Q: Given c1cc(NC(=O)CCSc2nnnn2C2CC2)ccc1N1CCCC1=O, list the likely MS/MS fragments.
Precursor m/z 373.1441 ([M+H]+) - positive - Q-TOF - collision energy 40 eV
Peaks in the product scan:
**over 30%** 231.113 [C13H15N2O2+]
**5 to 30%** 175.087 [C10H11N2O+],177.103 [C10H13N2O+],189.103 [C11H13N2O+],213.103 [C13H13N2O+]
**up to 5%** 160.076 [C10H10NO+],176.095,203.119 [C12H15N2O+],209.076 [C10H13N2OS+]
CCS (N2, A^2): 178.5
